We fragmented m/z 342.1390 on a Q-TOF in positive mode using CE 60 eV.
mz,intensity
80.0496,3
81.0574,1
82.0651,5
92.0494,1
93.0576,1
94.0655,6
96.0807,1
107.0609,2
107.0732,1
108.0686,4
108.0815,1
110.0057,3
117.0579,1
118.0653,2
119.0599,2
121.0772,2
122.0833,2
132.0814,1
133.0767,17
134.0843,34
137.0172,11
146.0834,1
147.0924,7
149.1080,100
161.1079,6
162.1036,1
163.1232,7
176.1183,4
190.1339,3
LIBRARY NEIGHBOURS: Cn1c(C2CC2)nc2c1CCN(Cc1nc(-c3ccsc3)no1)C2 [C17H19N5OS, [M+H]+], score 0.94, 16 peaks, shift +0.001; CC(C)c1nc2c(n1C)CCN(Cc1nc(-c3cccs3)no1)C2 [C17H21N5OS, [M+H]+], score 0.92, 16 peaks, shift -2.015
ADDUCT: [M+H]+
CANDIDATE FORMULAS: C17H19N5OS (+2.0 ppm), C14H17F2N5O3 (+5.2 ppm), C13H19N5O6 (-5.3 ppm); 54 CHNOPSFCl formulas within 10 ppm
FORMULA: C17H19N5OS
SMILES: Cn1c(C2CC2)nc2c1CCN(Cc1nc(-c3cccs3)no1)C2
